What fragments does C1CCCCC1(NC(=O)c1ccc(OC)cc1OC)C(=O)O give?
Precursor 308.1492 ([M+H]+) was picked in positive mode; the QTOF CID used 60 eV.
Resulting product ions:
165.0555: 0.69 C9H9O3+; 150.0323: 0.25; 137.0604: 0.02 C8H9O2+; 135.0446: 0.19 C8H7O2+; 122.0370: 1.00 C7H6O2+; 120.0211: 0.04 C7H4O2+; 109.0653: 0.08 C7H9O+; 107.0494: 0.08 C7H7O+; 107.0133: 0.41; 105.0342: 0.03 C7H5O+; 95.0239: 0.07; 94.0418: 0.11 C6H6O+; 92.0263: 0.21 C6H4O+; 79.0543: 0.05 C6H7+; 79.0181: 0.20 C5H3O+; 77.0387: 0.40 C6H5+; 65.0386: 0.02 C5H5+
